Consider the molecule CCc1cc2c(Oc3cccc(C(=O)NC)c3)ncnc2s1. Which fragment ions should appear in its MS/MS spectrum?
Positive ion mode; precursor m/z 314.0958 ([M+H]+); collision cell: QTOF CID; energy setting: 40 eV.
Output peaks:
93.034 (5) [C6H5O+];
99.027 (11);
106.065 (10) [C7H8N+];
126.037 (6);
134.060 (6) [C8H8NO+];
138.038 (9);
154.033 (42);
161.072 (4);
163.033 (13) [C8H7N2S+];
181.043 (6) [C8H9N2OS+];
221.071 (8);
227.028 (9) [C12H7N2OS+];
228.043 (4);
239.028 (5) [C13H7N2OS+];
240.035 (51) [C13H8N2OS+];
242.039 (6) [C12H8N3OS+];
254.051 (6) [C14H10N2OS+];
255.059 (100) [C14H11N2OS+];
257.065 (14);
283.054 (31) [C15H11N2O2S+]
CCS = 175.3
